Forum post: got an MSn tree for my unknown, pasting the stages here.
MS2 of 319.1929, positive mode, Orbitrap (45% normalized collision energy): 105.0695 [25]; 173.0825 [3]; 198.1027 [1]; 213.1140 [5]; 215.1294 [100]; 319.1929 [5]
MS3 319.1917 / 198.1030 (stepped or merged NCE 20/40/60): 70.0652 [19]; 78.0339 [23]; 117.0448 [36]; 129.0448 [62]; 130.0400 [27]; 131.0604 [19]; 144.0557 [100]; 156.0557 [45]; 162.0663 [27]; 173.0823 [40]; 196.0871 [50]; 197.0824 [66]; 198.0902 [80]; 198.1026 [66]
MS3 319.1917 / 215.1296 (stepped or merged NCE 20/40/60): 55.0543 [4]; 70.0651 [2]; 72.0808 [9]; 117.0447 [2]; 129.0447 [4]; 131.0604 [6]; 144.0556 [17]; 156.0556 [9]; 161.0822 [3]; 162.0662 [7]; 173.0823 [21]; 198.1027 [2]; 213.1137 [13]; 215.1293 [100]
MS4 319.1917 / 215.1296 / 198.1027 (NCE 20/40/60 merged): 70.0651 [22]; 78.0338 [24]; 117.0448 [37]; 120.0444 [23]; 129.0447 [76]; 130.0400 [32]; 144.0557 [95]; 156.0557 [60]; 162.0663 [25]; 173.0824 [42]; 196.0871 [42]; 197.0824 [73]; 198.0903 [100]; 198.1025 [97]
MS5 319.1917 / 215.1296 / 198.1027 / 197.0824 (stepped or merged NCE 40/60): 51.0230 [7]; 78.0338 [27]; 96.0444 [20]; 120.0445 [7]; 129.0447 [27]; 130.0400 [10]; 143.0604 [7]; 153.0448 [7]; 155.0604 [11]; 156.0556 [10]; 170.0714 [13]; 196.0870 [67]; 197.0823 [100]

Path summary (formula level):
C20H23N4+, minus C8H11N gives C12H12N3+
C20H23N4+, minus C8H8 gives C12H15N4+, minus H3N gives C12H12N3+
- Adduct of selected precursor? [M+H]+
- So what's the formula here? C20H22N4
- Structure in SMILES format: CC(Nc1nc(N2CCCC2)nc2ccccc12)c1ccccc1
- Compound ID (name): importazole
